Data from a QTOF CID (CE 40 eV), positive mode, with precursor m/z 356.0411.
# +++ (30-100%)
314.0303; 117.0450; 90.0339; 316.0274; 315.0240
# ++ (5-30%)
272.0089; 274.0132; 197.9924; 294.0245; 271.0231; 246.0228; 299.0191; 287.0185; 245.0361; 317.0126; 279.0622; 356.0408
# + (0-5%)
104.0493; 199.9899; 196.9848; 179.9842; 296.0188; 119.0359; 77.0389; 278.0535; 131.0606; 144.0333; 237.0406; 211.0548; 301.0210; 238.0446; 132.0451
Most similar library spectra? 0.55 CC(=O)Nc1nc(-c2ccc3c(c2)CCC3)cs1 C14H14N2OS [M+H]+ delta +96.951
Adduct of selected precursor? [M+H]+
Formula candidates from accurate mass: C15H9ClF3N3O2 (+0.8 ppm), C12H19Cl2N3OS2 (-2.4 ppm), C12H10ClF4N3O3 (-2.4 ppm), C11H14FNO9S (-9.9 ppm); 131 CHNOPSFCl formulas within 10 ppm
Predicted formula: C15H9ClF3N3O2
Major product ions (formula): 314.0303 C13H8ClF3N3O+, 294.0245 C13H7ClF2N3O+, 272.0089 C12H6ClF3NO+, 197.9924 C6H4ClF3NO+, 117.0450 C7H5N2+
What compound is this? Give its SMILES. Cc1nc(-c2ccc(Oc3ncc(C(F)(F)F)cc3Cl)cc2)no1
